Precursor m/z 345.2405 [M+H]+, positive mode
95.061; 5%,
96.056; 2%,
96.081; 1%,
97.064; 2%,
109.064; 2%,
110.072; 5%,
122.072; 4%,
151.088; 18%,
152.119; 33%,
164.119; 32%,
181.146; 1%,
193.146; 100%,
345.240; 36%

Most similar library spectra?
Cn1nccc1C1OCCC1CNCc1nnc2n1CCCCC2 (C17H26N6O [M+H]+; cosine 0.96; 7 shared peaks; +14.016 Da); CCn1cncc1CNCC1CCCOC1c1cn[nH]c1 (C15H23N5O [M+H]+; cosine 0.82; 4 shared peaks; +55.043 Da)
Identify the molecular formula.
C18H28N6O
Structure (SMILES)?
Cn1nccc1C1OCCC1CNCCc1nnc2n1CCCCC2
Instrument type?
Bruker timsTOF Pro 2
Which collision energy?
stepped 20/40/60 eV
Collision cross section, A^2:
182.1
